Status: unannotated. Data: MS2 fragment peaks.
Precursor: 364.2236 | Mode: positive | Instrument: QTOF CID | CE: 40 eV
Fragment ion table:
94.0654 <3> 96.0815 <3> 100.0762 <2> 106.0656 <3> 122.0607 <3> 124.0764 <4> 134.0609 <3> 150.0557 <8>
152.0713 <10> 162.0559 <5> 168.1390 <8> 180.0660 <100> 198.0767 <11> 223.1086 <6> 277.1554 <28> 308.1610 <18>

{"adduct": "[M+H]+", "formula": "C19H29N3O4", "groups": "amide; tertiary amine; morpholine; pyrrolidine", "smiles": "CCC1CN(C(=O)c2coc(C3CCOCC3)n2)CC1N1CCOCC1"}
